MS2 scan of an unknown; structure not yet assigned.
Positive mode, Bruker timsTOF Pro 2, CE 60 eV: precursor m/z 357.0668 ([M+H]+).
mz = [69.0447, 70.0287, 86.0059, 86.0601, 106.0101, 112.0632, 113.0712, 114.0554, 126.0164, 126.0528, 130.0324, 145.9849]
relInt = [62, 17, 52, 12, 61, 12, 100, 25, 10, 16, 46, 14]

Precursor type [M+H]+; M(neutral) = 357.0668 - 1.0073 = 356.0595 Da.
Filtering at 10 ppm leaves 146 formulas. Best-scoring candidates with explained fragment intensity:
C13H10F6N2O3 -0.1 ppm, 100%
C8H16F3N2O8P -0.3 ppm, 100%
C12H11F2N6O3P -0.9 ppm, 100%
C13H13FN4O5S +1.3 ppm, 100%
C11H15F3N4O2S2 +1.9 ppm, 100%
NOTE: C11H15F3N4O2S2 and C13H10F6N2O3 tie on coverage -> reporting C11H15F3N4O2S2 (+1.9 ppm, RDBE 5)
Taking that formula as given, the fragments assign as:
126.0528 C4H7F3N+, loss of C7H9N3O2S2
106.0101 C3H2F2NO+, loss of C8H14FN3OS2
86.0601 C4H8NO+, loss of C7H8F3N3OS2
86.0059 C3H4NS+, loss of C8H12F3N3O2S
70.0287 C3H4NO+, loss of C8H12F3N3OS2
Substructures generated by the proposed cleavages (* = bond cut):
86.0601 *N1CCOCC1
70.0287 *NC(=O)C(*)C
Confirmed: CC(Sc1nnc(N2CCOCC2)s1)C(=O)NCC(F)(F)F (C11H15F3N4O2S2).
